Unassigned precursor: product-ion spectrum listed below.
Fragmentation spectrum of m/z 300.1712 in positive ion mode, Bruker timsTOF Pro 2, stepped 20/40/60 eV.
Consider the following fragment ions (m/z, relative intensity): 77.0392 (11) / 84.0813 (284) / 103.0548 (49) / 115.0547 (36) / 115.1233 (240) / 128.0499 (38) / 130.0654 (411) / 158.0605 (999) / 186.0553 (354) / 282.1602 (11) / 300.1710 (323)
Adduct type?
[M+H]+
Molecular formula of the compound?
C17H21N3O2
Predicted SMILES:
C(C(=O)N1CCCC(NC)C1)c1cc2ccccc2[nH]c1=O
